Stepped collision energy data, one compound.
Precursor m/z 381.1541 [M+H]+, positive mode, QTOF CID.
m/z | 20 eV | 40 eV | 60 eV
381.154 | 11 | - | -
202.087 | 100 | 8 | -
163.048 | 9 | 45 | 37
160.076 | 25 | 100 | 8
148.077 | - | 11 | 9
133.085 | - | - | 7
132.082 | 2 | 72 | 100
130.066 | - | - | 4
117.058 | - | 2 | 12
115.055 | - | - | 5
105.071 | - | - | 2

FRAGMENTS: 202.087 C12H12NO2+, 163.048 C6H6F3N2+, 160.076 C10H10NO+
FORMULA: C18H19F3N4O2
SMILES: Cn1cc(CNC(=O)CCN2C(=O)CCc3ccccc32)c(C(F)(F)F)n1
